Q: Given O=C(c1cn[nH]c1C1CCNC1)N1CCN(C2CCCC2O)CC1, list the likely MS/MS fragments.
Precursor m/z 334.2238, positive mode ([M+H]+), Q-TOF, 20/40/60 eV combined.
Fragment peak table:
(92.0502;52) (C6H6N+)
(107.0611;38) (C6H7N2+)
(119.0612;157) (C7H7N2+)
(135.0563;51) (C7H7N2O+)
(136.0524;33) (C6H6N3O+)
(146.0722;105) (C8H8N3+)
(147.0576;106) (C8H7N2O+)
(164.0831;515) (C8H10N3O+)
(171.1503;245) (C9H19N2O+)
(334.2256;1000) (C17H28N5O2+)
